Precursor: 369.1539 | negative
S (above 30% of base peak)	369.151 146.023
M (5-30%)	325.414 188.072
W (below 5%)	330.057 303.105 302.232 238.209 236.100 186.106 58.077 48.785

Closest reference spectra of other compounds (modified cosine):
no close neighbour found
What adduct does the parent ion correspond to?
[M-H]-
What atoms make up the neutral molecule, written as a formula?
C17H21F3N4O2
Which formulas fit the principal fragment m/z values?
146.023 C6H3F3N-
What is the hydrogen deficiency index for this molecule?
8
Suggested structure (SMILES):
CN1CCC(N2CCC(NC(=O)c3cncc(C(F)(F)F)c3)CC2)C1=O
Which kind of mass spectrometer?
Bruker timsTOF Pro 2
Collision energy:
stepped 20/40/60 eV
Collision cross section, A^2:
208.2
